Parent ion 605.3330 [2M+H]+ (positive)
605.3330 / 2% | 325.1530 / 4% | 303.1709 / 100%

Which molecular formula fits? C17H22N2O3. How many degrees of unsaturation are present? 8. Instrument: Bruker timsTOF Pro 2. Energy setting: 20 eV. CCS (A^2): 234.8.
